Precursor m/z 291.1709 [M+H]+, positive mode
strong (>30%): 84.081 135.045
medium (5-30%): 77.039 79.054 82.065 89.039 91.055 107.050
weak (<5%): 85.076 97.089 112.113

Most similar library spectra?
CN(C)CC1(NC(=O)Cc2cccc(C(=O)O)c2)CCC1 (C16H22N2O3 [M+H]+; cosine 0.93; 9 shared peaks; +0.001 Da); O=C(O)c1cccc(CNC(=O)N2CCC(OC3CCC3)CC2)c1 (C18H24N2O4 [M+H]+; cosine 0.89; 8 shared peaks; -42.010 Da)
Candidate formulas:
C16H22N2O3 (+2.0 ppm), C9H19FN8O2 (+7.3 ppm), C16H25ClF2 (+8.1 ppm), C13H26N2O3S (-9.6 ppm); 14 CHNOPSFCl formulas within 10 ppm
Molecular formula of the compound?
C16H22N2O3
How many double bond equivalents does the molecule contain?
7
In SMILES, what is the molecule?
CC1C(N(C)C)CCN1C(=O)Cc1cccc(C(=O)O)c1
MS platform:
Bruker timsTOF Pro 2
Collision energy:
60 eV
Collision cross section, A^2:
163.1
